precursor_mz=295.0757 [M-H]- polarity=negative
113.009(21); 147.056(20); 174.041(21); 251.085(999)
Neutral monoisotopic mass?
296.0831
Formulas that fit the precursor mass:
C13H16N2O4S (-0.3 ppm), C10H14F2N2O6 (+3.3 ppm), C13H13FN2O5 (+7.2 ppm); 50 CHNOPSFCl formulas within 10 ppm
Neutral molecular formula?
C13H16N2O4S
Which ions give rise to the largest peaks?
251.085 C12H15N2O2S-
2D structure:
CC(C)N1CCC(NC(=O)c2ccc(C(=O)O)s2)C1=O
Molecule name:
5-{[2-oxo-1-(propan-2-yl)pyrrolidin-3-yl]carbamoyl}thiophene-2-carboxylic acid
Instrument:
Bruker timsTOF Pro 2
CE:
20/40/60 eV combined
Collision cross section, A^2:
191.4
